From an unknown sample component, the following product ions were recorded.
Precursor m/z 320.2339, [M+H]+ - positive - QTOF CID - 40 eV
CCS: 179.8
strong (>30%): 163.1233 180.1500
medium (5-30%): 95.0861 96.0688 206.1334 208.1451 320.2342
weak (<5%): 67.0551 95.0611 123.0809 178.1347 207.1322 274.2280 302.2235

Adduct [M+H]+ -> M = 320.2339 - 1.0073 = 319.2266 Da
Within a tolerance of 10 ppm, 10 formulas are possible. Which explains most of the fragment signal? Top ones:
C11H29N9S -0.1 ppm, 43%
C18H29N3O2 +2.0 ppm, 90%
C11H26FN9O +6.9 ppm, 44%
C13H27F2N7 -9.3 ppm, 44%
C16H28F3N3 +9.7 ppm, 43%
Checked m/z 302.2235 again - fits C18H28N3O+ under C18H29N3O2, nothing fits under C13H27F2N7.
C18H29N3O2 was retained as the molecular formula: +2.0 ppm, RDBE 6, best fragment agreement.
Assigned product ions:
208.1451 C11H18N3O+, loss of C7H12O
180.1500 C10H18N3+, loss of C8H12O2
163.1233 C10H15N2+, loss of C8H15NO2
123.0809 C8H11O+, loss of C10H19N3O
96.0688 C5H8N2+, loss of C13H22NO2
95.0861 C7H11+, loss of C11H19N3O2
95.0611 C5H7N2+, loss of C13H23NO2
Fragment-to-structure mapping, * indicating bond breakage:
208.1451 *C(=O)N1CCC(Cc2nccn2C)CC1
180.1500 *N1CCC(Cc2nccn2C)CC1
163.1233 *CCC(CC*)Cc1nccn1C
123.0809 *C(=O)C(*)C1CCCCC1
Identified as 2-cyclohexyl-2-hydroxy-1-{4-[(1-methyl-1H-imidazol-2-yl)methyl]piperidin-1-yl}ethan-1-one (C18H29N3O2); SMILES: Cn1ccnc1CC1CCN(C(=O)C(O)C2CCCCC2)CC1
